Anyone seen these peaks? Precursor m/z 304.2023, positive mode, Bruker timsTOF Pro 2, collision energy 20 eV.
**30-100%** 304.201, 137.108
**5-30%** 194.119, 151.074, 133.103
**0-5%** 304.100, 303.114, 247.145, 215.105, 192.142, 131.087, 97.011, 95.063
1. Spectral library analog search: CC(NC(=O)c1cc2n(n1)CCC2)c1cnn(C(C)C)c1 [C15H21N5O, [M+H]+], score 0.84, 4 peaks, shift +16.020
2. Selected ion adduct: [M+H]+
3. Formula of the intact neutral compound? C17H25N3O2
4. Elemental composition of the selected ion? C17H26N3O2+
5. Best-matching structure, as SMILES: COc1ccc(OC)c(CNC(C)c2c(C)nn(C)c2C)c1
